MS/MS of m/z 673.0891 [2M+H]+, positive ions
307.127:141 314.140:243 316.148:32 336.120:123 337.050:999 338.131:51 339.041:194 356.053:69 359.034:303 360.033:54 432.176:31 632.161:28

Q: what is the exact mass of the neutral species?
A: 336.0402
Q: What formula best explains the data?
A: C15H13FN2O2S2
Q: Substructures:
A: benzene ring; thiophene; aryl fluoride
Q: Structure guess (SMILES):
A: CC(c1ccccc1F)S(=O)Cc1noc(-c2ccsc2)n1
Q: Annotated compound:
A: 3-{[1-(2-fluorophenyl)ethanesulfinyl]methyl}-5-(thiophen-3-yl)-1,2,4-oxadiazole
Q: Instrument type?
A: Bruker timsTOF Pro 2
Q: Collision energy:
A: 20 eV
Q: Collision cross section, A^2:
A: 237.5
